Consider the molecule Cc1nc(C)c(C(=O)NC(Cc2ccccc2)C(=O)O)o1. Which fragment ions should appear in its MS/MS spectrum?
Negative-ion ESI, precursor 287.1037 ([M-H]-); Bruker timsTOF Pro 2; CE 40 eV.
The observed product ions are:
mz,intensity,formula
82.0288,10,C4H4NO-
91.0549,6,C7H7-
96.0448,100,C5H6NO-
98.0606,4,C5H8NO-
103.0549,4,C8H7-
118.0654,9,C8H8N-
146.0610,2,C9H8NO-
184.0771,2,
Ion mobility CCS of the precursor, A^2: 170.4
